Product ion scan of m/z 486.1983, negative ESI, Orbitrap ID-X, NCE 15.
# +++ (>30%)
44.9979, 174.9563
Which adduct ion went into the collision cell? [M+HCOO]-
Possible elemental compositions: C23H34ClFNO2P (+0.3 ppm), C23H28FN5OS (+0.5 ppm), C20H35ClF2NO3P (-2.3 ppm), C20H26F3N5O3 (+3.0 ppm), C22H33ClFN3OS (-3.6 ppm); 68 CHNOPSFCl formulas within 5 ppm
Predicted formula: C23H28FN5OS
Functional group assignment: amide, tertiary amine, benzene ring, pyridine, piperidine, thiazole, aryl fluoride
Inferred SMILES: CN(C)CCCNC(=O)C1CCN(c2nc3ccc(-c4ccccc4F)nc3s2)CC1
Annotated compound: N-[3-(DIMETHYLAMINO)PROPYL]-1-[5-(2-FLUOROPHENYL)-[1,3]THIAZOLO[5,4-B]PYRIDIN-2-YL]PIPERIDINE-4-CARBOXAMIDE
